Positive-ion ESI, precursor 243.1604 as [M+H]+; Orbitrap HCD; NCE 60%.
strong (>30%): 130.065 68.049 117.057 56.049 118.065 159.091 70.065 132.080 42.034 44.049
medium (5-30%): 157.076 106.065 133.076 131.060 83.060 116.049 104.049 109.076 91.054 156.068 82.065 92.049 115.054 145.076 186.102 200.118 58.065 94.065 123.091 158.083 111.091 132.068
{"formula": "C14H18N4", "smiles": "Cc1cc(N2CCNCC2)n(-c2ccccc2)n1"}
